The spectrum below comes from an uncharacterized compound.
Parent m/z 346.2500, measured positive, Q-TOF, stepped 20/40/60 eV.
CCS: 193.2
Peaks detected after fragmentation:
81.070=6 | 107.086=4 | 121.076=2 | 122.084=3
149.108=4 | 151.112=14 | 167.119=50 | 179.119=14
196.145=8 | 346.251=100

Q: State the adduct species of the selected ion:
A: [M+H]+
Q: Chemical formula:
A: C20H31N3O2
Q: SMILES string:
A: Cn1ccnc1C1OCCCC1CNC(=O)C=C1CCC(C)(C)CC1
